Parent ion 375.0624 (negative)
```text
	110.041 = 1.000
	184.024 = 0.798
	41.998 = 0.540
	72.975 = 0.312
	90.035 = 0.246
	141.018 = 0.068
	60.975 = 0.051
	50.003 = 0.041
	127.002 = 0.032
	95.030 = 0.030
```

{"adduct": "[M-H]-", "formula": "C18H14F2N2O3S", "fragments": "184.024 C8H7FNOS-; 110.041 C6H5FN-; 95.030 C6H4F-; 90.035 C6H4N-; 72.975 C2HOS-; 50.003 C3N-; 41.998 CNO-", "diagnostic_ions": "41.998 = cyanate", "groups": "amide, imide, thioether, benzene ring, aryl fluoride", "smiles": "O=C(CSC1CC(=O)N(c2ccc(F)cc2)C1=O)Nc1cccc(F)c1", "instrument": "Orbitrap ID-X, MSn scans merged into one pseudo-MS2", "collision_energy": "NCE 15/20/40/60 merged"}
